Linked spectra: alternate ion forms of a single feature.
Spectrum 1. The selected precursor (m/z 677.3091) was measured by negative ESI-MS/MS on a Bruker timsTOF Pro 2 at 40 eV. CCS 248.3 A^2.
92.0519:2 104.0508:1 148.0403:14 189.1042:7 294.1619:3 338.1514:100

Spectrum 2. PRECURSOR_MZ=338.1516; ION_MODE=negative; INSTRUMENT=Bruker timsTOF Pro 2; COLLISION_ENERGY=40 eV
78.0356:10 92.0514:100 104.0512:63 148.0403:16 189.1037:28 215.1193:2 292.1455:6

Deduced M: 339.1582 from 677.3091 as [2M-H]-; 339.1589 from 338.1516 as [M-H]-.
1. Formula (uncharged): C19H21N3O3
2. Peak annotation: from the [2M-H]- precursor, 338.1514 C19H20N3O3-, 294.1619 C18H20N3O-, 189.1042 C11H13N2O-, 148.0403 C8H6NO2-
3. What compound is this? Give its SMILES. O=C(NC(Cc1ccncc1)C(=O)O)c1cccc(N2CCCC2)c1
